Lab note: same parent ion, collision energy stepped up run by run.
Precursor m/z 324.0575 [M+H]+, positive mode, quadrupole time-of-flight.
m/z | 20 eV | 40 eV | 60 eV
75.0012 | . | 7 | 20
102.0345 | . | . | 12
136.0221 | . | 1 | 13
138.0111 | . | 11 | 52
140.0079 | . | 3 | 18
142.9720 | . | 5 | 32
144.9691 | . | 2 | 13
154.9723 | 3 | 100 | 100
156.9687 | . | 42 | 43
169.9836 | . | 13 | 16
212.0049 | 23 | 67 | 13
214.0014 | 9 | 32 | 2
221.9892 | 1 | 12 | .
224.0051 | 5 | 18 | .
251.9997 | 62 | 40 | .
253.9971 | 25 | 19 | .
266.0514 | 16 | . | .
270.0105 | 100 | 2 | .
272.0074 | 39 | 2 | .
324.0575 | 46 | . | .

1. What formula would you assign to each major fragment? 270.0105 C10H9ClN3O2S+, 266.0514 C12H13ClN3S+, 251.9997 C10H7ClN3OS+, 224.0051 C9H7ClN3S+, 221.9892 C9H5ClN3S+, 212.0049 C8H7ClN3S+
2. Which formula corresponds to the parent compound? C14H14ClN3O2S
3. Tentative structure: O=C(COCC1CC1)Nc1nsc(-c2ccccc2Cl)n1
4. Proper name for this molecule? N-[5-(2-chlorophenyl)-1,2,4-thiadiazol-3-yl]-2-(cyclopropylmethoxy)acetamide
